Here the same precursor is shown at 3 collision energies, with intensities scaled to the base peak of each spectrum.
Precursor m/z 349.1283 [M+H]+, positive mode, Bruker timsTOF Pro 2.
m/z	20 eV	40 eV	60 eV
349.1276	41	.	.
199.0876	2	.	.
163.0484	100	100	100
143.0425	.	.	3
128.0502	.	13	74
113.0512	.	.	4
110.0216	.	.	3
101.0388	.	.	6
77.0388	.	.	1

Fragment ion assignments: 163.0484 C6H6F3N2+. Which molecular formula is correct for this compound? C17H15F3N4O. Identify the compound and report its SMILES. CN(Cc1nccn1CC(F)(F)F)C(=O)c1ccc2ccccc2n1.
